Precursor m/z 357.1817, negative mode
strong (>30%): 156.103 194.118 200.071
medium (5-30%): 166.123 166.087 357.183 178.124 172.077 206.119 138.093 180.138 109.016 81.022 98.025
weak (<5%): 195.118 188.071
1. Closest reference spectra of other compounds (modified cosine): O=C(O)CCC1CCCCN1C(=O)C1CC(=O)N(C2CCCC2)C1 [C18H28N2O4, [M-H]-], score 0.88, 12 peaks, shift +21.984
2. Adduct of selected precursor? [M-H]-
3. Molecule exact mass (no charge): 358.1893
4. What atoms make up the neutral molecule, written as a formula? C20H26N2O4
5. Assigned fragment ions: 200.071 C12H10NO2-; 194.118 C11H16NO2-; 156.103 C8H14NO2-
6. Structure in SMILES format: c1cccc(CN2CC(C(=O)N3CCCC(CCC(=O)O)C3)CC2=O)c1
7. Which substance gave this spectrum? 3-[1-(1-benzyl-5-oxopyrrolidine-3-carbonyl)piperidin-3-yl]propanoic acid
8. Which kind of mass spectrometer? Bruker timsTOF Pro 2
9. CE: 40 eV
10. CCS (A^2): 194.4
